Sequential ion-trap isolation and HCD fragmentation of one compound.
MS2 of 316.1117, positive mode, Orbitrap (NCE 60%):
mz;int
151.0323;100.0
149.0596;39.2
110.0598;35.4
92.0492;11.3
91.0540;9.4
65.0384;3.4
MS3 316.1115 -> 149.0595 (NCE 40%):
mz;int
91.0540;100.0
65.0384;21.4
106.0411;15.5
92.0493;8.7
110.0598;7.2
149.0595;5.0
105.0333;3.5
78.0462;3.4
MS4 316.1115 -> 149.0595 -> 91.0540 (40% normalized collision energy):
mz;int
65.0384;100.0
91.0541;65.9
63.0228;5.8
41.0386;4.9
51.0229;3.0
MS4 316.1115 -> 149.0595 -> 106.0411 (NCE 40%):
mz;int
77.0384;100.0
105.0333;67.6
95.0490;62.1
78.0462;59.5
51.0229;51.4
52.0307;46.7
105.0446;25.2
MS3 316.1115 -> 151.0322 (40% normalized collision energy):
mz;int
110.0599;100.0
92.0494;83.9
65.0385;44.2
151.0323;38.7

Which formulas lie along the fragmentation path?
C16H18N3O2S+ -(C7H9N3S)-> C9H9O2+ -(C2H2O2)-> C7H7+
C16H18N3O2S+ -(C7H9N3S)-> C9H9O2+ -(C2H3O)-> C7H6O+
C16H18N3O2S+ -(C9H11NO2)-> C7H7N2S+
Adduct	[M+H]+
Formula	C16H17N3O2S
Smiles	COc1c(C)cccc1C(=O)NC(=S)Nc1cccc(C)n1
